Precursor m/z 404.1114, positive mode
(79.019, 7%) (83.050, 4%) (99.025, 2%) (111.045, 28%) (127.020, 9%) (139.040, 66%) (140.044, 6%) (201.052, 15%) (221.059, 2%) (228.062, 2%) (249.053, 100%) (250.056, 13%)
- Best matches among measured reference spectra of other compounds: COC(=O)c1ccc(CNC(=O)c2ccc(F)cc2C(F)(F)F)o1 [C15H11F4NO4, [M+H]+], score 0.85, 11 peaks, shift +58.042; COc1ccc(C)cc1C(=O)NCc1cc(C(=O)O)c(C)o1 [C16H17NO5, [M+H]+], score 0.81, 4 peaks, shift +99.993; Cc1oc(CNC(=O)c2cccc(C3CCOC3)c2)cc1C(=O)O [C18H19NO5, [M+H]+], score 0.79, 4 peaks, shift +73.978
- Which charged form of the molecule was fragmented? [M+H]+
- Candidate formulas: C21H16F3NO4 (+2.4 ppm), C13H15F2N7O6 (-2.6 ppm), C15H18FN3O9 (+3.5 ppm), C17H19F2NO8 (-9.3 ppm); 170 CHNOPSFCl formulas within 10 ppm
- Neutral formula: C21H16F3NO4
- formula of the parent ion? C21H17F3NO4+
- Suggested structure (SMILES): c1ccc(C(=O)NCc2ccc(C(=O)OC)o2)c(-c2ccc(C(F)(F)F)cc2)c1
- Which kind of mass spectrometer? Bruker timsTOF Pro 2
- Which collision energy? 40 eV
- Collision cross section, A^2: 186.5
